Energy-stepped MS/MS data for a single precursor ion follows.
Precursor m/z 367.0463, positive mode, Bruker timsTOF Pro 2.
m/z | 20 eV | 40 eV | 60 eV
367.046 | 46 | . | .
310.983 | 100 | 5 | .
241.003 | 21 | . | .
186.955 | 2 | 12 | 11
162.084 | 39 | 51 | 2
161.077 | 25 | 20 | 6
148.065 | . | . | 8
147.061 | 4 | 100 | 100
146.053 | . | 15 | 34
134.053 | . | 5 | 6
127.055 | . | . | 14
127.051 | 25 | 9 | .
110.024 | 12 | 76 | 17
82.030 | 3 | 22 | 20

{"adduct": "[M+H]+", "fragments": "310.983 C12H9BrFN2O2+; 241.003 C11H11BrF+; 186.955 C7H5BrF+; 162.084 C11H11F+; 161.077 C11H10F+; 127.051 C5H7N2O2+; 110.024 C5H4NO2+", "formula": "C16H16BrFN2O2", "smiles": "Brc1cc(F)cc(C(CC2CC2)NC(=O)c2cc(C)no2)c1"}
